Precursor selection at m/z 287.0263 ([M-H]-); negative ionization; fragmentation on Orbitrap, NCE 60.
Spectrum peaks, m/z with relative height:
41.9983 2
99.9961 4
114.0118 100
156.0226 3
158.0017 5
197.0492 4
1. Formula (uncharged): C11H13ClN2O3S
2. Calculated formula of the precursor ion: C11H12ClN2O3S-
3. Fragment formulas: 197.0492 C9H10ClN2O-; 114.0118 C5H5ClN-; 99.9961 C4H3ClN-
4. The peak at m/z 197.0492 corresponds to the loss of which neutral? C2H2O2S
5. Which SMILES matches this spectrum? Cn1cc(Cl)cc1C(=O)NC1(C(=O)O)CCSC1
6. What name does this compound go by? 3-(4-chloro-1-methyl-1H-pyrrole-2-amido)thiolane-3-carboxylic acid
